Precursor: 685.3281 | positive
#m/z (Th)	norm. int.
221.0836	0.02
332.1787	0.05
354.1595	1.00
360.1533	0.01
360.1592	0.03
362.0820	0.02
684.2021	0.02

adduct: [2M+Na]+
formula: C18H22FN3O2
instrument: Bruker timsTOF Pro 2
collision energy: 20 eV
ccs: 241.2
